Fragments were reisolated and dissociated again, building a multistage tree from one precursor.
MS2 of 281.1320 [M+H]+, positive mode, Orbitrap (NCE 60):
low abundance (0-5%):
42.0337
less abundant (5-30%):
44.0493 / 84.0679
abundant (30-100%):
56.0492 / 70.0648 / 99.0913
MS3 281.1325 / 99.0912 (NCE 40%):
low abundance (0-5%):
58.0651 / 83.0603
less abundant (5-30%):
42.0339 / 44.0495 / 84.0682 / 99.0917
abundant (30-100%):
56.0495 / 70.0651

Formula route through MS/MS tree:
C12H15F2N6+, minus C7H4F2N4 gives C5H11N2+
FORMULA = C12H14F2N6
SMILES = Fc1ccc(-n2nnnc2CN2CCNCC2)cc1F
